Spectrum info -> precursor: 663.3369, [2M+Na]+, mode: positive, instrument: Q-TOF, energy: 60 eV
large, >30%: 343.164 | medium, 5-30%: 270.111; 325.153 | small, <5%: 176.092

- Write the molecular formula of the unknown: C17H24N2O4
- Looking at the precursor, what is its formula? C34H48N4NaO8+
- Structural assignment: CNC(=O)CC1(O)CCCN(Cc2ccc3c(c2)OCCO3)C1
- Which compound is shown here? 2-{1-[(2,3-dihydro-1,4-benzodioxin-6-yl)methyl]-3-hydroxypiperidin-3-yl}-N-methylacetamide
